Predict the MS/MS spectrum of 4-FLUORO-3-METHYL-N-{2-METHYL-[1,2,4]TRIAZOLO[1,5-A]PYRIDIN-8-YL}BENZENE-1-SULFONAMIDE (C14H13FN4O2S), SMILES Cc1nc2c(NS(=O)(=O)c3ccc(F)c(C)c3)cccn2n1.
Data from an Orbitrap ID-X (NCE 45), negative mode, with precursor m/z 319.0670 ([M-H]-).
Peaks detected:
147.067 100 C7H7N4-
145.051 25 C7H5N4-
319.066 24 C14H12FN4O2S-
146.059 14 C7H6N4-
173.007 10
253.088 8
255.104 7
109.045 6 C7H6F-
125.040 4
79.980 3 H2NO2S-
77.965 3 NO2S-
105.032 2
